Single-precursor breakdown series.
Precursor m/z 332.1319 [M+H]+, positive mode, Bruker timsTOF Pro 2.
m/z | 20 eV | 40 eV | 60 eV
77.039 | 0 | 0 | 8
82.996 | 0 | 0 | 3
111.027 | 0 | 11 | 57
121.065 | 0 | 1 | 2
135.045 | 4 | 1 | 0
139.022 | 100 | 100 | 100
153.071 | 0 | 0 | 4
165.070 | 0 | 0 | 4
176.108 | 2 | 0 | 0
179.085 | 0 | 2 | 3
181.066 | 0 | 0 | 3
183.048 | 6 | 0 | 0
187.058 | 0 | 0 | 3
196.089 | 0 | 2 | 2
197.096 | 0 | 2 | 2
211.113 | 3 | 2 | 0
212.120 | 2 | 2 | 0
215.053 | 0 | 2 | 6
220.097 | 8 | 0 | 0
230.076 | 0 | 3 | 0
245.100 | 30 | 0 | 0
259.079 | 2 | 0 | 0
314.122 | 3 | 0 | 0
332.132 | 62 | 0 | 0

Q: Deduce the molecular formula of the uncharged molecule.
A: C18H21NO3S
Q: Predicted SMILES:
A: c1(OC)cccc(C2CN(C(=O)c3csc(C)c3C)CCO2)c1
